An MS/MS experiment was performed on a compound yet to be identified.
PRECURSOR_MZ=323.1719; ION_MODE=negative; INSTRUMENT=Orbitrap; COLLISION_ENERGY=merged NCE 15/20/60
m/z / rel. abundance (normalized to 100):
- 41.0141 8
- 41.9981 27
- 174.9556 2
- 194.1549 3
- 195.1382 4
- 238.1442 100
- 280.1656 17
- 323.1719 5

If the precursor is [M-H]-, then M = 323.1719 + 1.0073 = 324.1792 Da.
At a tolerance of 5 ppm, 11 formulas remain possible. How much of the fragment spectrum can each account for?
C15H32O3S2 -0.3 ppm, 62%
C10H25ClN8O2 +0.9 ppm, 97%
C13H26F2N4OS -1.1 ppm, 99%
C9H25N8O3P +1.4 ppm, 99%
C15H24N4O4 -1.8 ppm, 99%
Tie-break: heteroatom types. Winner C15H24N4O4 (-1.8 ppm, RDBE 6); runner-up C9H25N8O3P needs more element kinds.
Going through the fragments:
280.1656 C14H22N3O3-, loss of isocyanic acid (CHNO)
195.1382 C12H19O2-, loss of C3H4N4O2
194.1549 C12H20NO-, loss of C3H3N3O3
41.9981 CNO-, loss of C14H23N3O3; cyanate
41.0141 CHN2-, loss of C14H22N2O4
Identified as NC(=O)c1noc(C(CCCC2CCCCC2)CC(=O)NO)n1 (molecular formula C15H24N4O4).
